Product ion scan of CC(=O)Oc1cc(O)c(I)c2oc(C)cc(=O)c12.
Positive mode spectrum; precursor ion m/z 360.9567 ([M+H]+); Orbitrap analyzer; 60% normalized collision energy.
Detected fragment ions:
135.044 3
136.052 3
146.036 5
163.039 5
164.047 100
178.026 3
192.042 13
207.029 3
318.946 12
